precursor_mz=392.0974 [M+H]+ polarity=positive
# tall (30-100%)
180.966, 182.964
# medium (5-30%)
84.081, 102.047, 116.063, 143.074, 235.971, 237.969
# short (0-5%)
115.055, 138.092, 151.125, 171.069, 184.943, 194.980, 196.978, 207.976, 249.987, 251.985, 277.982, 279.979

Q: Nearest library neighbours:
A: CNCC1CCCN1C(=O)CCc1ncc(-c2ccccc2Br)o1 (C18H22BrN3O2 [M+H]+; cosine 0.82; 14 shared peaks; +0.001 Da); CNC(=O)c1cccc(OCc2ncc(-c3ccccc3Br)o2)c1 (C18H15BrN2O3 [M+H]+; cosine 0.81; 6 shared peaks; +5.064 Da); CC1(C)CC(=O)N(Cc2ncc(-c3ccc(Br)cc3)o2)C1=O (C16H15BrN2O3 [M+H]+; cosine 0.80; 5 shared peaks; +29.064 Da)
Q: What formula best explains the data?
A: C18H22BrN3O2
Q: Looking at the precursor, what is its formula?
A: C18H23BrN3O2+
Q: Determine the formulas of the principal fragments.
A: 277.982 C12H9BrNO2+, 249.987 C11H9BrNO+, 235.971 C10H7BrNO+, 171.069 C11H9NO+, 143.074 C10H9N+, 84.081 C5H10N+
Q: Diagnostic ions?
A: 84.081 = tetrahydropyridinium (piperidine type)
Q: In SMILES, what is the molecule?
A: C1CCN(C(=O)CCc2ncc(-c3ccccc3Br)o2)CC1NC
Q: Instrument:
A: Bruker timsTOF Pro 2
Q: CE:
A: 60 eV
Q: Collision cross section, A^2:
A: 183.5
